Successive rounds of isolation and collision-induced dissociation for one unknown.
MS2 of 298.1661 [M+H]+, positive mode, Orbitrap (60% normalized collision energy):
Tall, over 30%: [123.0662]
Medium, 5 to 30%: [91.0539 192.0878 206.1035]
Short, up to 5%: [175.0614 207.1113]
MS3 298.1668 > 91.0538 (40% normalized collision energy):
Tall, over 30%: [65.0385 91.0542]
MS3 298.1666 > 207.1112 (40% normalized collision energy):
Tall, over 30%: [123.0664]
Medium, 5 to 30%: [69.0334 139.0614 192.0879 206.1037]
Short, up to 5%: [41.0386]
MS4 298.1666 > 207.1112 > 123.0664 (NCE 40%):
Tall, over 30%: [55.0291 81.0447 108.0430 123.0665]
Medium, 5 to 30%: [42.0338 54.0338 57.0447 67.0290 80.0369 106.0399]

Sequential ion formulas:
C16H20N5O+ -(C9H13N5O)-> C7H7+
C16H20N5O+ -(C7H7)-> C9H13N5O+ -(C4H6NO)-> C5H7N4+
- Assigned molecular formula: C16H19N5O
- Structure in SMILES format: Cn1ncc(-c2noc(C(C)(C)Cc3ccccc3)n2)c1N
